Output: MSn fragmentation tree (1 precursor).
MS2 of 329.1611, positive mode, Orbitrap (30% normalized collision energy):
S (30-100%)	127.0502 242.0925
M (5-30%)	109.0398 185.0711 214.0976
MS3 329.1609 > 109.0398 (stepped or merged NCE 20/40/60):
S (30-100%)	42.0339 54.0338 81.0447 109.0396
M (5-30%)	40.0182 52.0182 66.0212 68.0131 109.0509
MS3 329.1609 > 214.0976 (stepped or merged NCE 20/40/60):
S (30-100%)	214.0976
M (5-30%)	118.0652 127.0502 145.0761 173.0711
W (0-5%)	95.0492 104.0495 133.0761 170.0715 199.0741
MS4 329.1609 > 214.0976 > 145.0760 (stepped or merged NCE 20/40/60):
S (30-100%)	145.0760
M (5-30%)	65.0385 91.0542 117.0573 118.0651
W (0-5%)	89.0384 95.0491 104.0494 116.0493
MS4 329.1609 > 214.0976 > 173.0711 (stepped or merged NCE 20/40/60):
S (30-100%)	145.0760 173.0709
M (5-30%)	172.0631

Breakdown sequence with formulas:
C17H21N4O3+ -(C12H16N2O2)-> C5H5N2O+
C17H21N4O3+ -(C5H9NO2)-> C12H12N3O+ -(C3H3NO)-> C9H9N2+
C17H21N4O3+ -(C5H9NO2)-> C12H12N3O+ -(C2H3N)-> C10H9N2O+
Adduct	[M+H]+
Formula	C17H20N4O3
Smiles	Cc1ccc(NC(=O)c2cn(C)cn2)cc1C(=O)N1CCOCC1
